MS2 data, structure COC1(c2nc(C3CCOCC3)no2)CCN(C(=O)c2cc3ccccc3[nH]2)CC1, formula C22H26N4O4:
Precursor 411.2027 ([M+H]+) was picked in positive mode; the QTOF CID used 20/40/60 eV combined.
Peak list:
strong (>30%): 144.045 [C9H6NO+] 411.203 [C22H27N4O4+]
medium (5-30%): 89.039 110.060 [C6H8NO+] 116.050 [C8H6N+] 130.065 236.140 [C12H18N3O2+] 268.166 [C13H22N3O3+] 294.145 [C14H20N3O4+] 379.177 [C21H23N4O3+]
weak (<5%): 83.049 [C5H7O+] 158.061 [C10H8NO+]
CCS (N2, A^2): 188.6
